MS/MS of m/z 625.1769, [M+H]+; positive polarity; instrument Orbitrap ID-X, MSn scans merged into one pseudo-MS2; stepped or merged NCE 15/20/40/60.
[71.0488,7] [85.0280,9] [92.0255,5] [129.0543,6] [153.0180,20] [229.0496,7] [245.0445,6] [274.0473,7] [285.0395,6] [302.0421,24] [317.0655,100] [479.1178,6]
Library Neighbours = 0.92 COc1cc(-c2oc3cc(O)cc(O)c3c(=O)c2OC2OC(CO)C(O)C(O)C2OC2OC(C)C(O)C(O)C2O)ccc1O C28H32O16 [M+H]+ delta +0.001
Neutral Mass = 624.1690
Candidate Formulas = C30H27ClF2N6O5 (-0.5 ppm), C28H32O16 (+0.9 ppm), C39H29FN2OS2 (-1.5 ppm), C25H36Cl2F2N6O2S2 (+1.6 ppm), C23H34FN4O11PS (+4.8 ppm); 532 CHNOPSFCl formulas within 5 ppm
Formula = C28H32O16
Class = Phenylpropanoids and polyketides > Flavonoids > Flavonoid glycosides
Np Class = Shikimates and Phenylpropanoids > Flavonoids > Flavonols
Smiles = COc1cc(-c2oc3cc(O)cc(O)c3c(=O)c2OC2OC(COC3OC(C)C(O)C(O)C3O)C(O)C(O)C2O)ccc1O
Reported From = Calendula officinalis, Ginkgo biloba, Artemisia capillaris and others
